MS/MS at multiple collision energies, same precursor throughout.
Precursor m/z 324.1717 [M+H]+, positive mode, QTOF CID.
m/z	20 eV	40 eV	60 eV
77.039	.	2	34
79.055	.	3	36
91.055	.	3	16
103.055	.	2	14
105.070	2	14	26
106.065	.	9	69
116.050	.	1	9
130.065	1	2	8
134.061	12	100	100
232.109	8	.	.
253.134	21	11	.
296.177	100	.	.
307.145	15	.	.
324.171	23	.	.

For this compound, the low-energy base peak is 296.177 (C18H22N3O+) and the high-energy base peak is 134.061 (C8H8NO+).
- What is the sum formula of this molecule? C19H21N3O2
- Chemical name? 3-{[2-(2-methylphenyl)-3-oxopiperazin-1-yl]methyl}benzamide
- Predicted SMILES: Cc1ccccc1C1C(=O)NCCN1Cc1cccc(C(N)=O)c1
